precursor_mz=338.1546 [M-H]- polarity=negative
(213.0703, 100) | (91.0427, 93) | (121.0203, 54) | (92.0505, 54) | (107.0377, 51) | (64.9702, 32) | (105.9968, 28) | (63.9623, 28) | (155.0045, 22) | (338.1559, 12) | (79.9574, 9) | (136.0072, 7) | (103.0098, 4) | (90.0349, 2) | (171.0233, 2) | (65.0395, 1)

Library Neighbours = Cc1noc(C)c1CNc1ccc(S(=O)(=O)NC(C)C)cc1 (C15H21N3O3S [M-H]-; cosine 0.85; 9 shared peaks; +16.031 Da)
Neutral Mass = 339.1617
Formula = C16H25N3O3S
Rdbe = 6
Groups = sulfonamide, urea, benzene ring
Smiles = CC(C)NS(=O)(=O)c1ccc(NC(=O)NC2CCCCC2)cc1
Instrument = Orbitrap ID-X, MSn scans merged into one pseudo-MS2
Collision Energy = stepped or merged NCE 20/30/40/60
